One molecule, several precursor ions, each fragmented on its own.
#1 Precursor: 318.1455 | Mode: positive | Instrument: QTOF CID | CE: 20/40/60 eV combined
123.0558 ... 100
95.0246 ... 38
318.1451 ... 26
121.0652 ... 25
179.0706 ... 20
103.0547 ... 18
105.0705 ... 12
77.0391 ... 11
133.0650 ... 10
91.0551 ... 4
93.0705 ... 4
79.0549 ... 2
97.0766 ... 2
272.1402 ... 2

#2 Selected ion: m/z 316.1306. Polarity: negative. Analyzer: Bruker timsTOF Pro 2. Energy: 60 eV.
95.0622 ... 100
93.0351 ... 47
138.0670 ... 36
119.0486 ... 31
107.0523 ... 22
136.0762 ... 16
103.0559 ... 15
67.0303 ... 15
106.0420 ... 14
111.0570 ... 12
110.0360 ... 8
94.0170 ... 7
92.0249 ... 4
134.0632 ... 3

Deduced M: 317.1382 from 318.1455 as [M+H]+, 317.1379 from 316.1306 as [M-H]-.
{"formula": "C16H19N3O4", "fragments": "from the [M-H]- precursor, 107.0523 C7H7O-; 103.0559 C8H7-; 95.0622 C5H7N2-; 93.0351 C6H5O-; 67.0303 C3H3N2-", "name": "2-(4-{2-[(1-ethyl-1H-pyrazol-4-yl)formamido]ethyl}phenoxy)acetic acid", "smiles": "CCn1cc(C(=O)NCCc2ccc(OCC(=O)O)cc2)cn1"}
